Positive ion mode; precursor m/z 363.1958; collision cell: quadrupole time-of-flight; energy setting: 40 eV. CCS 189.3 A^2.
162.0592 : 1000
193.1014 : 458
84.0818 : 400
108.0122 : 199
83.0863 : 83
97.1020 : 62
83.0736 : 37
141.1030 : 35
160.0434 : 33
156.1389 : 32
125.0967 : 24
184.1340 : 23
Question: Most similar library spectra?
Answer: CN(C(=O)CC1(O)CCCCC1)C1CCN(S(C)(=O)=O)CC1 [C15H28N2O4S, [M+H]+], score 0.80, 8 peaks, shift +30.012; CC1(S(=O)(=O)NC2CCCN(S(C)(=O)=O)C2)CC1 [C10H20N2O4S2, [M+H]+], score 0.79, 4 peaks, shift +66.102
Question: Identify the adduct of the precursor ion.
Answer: [M+H]+
Question: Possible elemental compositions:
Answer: C12H29F2N4O4P (-2.6 ppm), C16H30N2O5S (+2.7 ppm), C11H28F2N6O3S (-7.3 ppm), C12H23F5N6O (+8.8 ppm); 52 CHNOPSFCl formulas within 10 ppm
Question: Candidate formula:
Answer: C16H30N2O5S
Question: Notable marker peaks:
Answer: 84.0818 = tetrahydropyridinium (piperidine type)
Question: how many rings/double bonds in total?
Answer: 3
Question: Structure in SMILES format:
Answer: CC(C)CC(C)(CC(=O)O)C(=O)N(C)C1CCN(S(C)(=O)=O)CC1
